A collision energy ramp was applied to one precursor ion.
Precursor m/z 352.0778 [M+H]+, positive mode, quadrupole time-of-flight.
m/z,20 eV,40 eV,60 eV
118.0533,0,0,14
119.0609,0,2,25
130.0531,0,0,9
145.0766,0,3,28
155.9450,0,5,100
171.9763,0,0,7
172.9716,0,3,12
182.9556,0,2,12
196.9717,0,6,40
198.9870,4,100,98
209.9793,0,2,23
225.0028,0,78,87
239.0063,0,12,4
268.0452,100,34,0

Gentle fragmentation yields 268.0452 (C11H15BrN3+) as the main ion, while stronger fragmentation makes 155.9450 (C5H3BrN+) the main ion.
1. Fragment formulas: 268.0452 C11H15BrN3+; 225.0028 C9H10BrN2+; 209.9793 C8H7BrN2+; 198.9870 C7H8BrN2+; 196.9717 C7H6BrN2+; 182.9556 C6H4BrN2+; 172.9716 C5H6BrN2+; 155.9450 C5H3BrN+
2. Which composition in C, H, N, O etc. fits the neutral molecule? C14H18BrN5O
3. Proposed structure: n1cccc(Br)c1N1CCN(C(C)c2nc(C)no2)CC1
